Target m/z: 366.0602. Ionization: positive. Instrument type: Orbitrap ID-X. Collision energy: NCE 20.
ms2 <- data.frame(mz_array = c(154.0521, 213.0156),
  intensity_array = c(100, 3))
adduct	[M+H]+
neutral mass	365.0537
candidate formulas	C10H13FN5O7P (-2.0 ppm), C11H17FN5O2PS2 (-4.4 ppm), C8H21ClN5O3PS2 (+4.7 ppm); 74 CHNOPSFCl formulas within 5 ppm
formula	C10H13FN5O7P
class	Nucleosides, nucleotides, and analogues > Purine nucleotides > Purine ribonucleotides
smiles	Nc1nc(F)nc2c1ncn2C1OC(COP(=O)(O)O)C(O)C1O
name	fludarabine phosphate
